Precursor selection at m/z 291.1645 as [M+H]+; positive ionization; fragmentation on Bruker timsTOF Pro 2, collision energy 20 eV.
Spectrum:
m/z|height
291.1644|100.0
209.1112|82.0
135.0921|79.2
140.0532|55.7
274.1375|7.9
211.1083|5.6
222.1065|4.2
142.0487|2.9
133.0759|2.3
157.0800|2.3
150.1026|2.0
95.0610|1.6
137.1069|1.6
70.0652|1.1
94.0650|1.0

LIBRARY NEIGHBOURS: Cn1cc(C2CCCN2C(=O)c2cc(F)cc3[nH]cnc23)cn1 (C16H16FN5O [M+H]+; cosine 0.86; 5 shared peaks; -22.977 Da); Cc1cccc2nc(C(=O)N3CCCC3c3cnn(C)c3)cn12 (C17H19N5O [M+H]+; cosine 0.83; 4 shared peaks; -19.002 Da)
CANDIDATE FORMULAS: C9H21F3N4O3 (+2.2 ppm), C15H22N4S (+2.4 ppm), C17H23ClN2 (+7.7 ppm); 15 CHNOPSFCl formulas within 10 ppm
FORMULA: C15H22N4S
FRAGMENTS: 209.1112 C11H17N2S+, 140.0532 C7H10NS+, 135.0921 C8H11N2+
SMILES: CC(C)c1nc(CN2CCCC2c2cnn(C)c2)cs1
NAME: 4-{[2-(1-methyl-1H-pyrazol-4-yl)pyrrolidin-1-yl]methyl}-2-(propan-2-yl)-1,3-thiazole
